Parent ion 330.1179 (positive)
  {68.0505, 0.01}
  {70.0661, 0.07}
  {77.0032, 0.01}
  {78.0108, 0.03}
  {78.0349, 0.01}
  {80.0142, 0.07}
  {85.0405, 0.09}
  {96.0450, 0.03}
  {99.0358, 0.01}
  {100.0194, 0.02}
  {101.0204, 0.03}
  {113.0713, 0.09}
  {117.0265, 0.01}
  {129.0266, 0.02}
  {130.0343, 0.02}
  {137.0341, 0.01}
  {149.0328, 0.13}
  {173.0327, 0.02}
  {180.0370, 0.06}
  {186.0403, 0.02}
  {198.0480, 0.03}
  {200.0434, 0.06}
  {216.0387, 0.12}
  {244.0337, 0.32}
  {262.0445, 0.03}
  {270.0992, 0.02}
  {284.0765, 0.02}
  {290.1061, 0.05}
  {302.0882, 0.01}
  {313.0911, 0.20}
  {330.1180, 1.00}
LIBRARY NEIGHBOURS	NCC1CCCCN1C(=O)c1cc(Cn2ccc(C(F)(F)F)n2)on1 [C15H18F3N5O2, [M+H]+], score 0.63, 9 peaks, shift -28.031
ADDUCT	[M+H]+
FORMULA	C13H14F3N5O2
DIAGNOSTIC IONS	70.0661 = pyrrolinium (proline/pyrrolidine immonium)
GROUPS	amide, primary amine, pyrrolidine, pyrazole, trifluoromethyl
SMILES	NC1CCN(C(=O)c2cc(Cn3ccc(C(F)(F)F)n3)on2)C1
INSTRUMENT	Bruker timsTOF Pro 2
COLLISION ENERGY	stepped 20/40/60 eV
CCS	171.9
